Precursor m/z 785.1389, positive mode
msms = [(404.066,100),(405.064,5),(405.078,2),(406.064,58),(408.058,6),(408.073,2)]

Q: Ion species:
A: [2M+Na]+
Q: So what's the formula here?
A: C16H17Cl2N5O2
Q: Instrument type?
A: Bruker timsTOF Pro 2
Q: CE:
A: 20 eV
Q: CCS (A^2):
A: 262.7
